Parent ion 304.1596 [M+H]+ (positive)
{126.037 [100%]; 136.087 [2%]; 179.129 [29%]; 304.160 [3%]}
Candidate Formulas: C16H27Cl2N (+0.9 ppm), C15H21N5S (+1.8 ppm), C12H22FN5OS (-1.9 ppm), C14H23ClFN3O (+3.2 ppm), C14H26ClN3S (-4.2 ppm); 9 CHNOPSFCl formulas within 5 ppm
Formula: C15H21N5S
Smiles: Cc1nc(C)c(CN2CCN(c3ncncc3C)CC2)s1
Instrument: Orbitrap ID-X
Collision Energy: NCE 30
